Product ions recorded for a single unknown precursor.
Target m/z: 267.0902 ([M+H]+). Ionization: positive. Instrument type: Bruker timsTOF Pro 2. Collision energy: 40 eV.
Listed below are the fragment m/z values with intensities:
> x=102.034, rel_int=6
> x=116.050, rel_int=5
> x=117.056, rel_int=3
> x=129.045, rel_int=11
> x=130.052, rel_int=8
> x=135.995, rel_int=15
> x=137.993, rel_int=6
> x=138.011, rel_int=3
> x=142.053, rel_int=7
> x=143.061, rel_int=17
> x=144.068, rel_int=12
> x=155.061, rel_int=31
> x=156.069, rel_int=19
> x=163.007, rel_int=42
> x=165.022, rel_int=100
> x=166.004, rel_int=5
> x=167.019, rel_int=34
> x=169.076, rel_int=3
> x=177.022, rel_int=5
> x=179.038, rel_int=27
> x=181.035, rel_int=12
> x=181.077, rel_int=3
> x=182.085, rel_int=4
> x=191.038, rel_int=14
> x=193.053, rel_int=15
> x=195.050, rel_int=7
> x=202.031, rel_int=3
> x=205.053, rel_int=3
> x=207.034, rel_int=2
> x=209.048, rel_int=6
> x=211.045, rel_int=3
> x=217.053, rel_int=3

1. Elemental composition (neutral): C13H15ClN2O2
2. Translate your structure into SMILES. COCC1CN(c2ccc(C#N)c(Cl)c2)CCO1
3. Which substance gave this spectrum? 2-chloro-4-[2-(methoxymethyl)morpholin-4-yl]benzonitrile
